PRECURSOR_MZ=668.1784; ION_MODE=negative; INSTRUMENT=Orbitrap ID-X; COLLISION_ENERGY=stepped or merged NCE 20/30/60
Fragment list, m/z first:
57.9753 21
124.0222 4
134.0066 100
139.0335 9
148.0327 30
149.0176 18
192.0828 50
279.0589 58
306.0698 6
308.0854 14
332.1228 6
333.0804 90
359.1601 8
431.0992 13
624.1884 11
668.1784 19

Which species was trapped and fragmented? [M-H]-. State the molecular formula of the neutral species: C35H32FN5O4S2. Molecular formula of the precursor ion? C35H31FN5O4S2-. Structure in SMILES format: CN(C)CC#Cc1ccc(OCCCc2sc(N3CCc4cccc(C(=O)Nc5nc6ccccc6s5)c4C3)nc2C(=O)O)c(F)c1.
